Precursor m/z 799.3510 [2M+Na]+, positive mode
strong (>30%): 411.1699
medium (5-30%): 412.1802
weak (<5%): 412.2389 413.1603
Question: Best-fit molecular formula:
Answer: C21H28N2O3S
Question: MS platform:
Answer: Bruker timsTOF Pro 2
Question: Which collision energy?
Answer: 40 eV
Question: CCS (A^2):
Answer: 285.9
